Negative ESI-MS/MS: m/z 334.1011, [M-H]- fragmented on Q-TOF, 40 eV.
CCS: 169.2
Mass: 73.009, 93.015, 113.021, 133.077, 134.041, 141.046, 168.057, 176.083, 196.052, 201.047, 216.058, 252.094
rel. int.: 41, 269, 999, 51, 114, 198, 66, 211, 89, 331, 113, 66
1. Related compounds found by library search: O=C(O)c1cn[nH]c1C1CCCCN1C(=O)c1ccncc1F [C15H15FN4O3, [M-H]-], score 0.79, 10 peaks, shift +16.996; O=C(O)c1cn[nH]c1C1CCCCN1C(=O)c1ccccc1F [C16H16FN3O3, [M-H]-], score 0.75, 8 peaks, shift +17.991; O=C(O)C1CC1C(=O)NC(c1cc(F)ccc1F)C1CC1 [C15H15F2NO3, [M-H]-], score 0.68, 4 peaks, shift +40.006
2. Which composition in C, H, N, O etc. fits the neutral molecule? C16H15F2N3O3
3. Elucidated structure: O=C(O)c1cn[nH]c1C1CCCCN1C(=O)c1cccc(F)c1F
